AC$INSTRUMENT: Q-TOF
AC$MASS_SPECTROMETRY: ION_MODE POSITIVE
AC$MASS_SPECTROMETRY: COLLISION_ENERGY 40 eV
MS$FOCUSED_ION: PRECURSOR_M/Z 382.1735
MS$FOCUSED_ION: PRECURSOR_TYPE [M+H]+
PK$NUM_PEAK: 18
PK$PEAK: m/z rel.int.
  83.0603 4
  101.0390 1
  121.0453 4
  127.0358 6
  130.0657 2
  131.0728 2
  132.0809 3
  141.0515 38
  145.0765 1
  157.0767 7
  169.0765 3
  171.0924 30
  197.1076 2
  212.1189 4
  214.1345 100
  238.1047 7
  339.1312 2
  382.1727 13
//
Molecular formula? C22H21F2N3O
Top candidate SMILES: O=C(CCc1cc(F)ccc1F)N1CCN(c2cncc3ccccc23)CC1
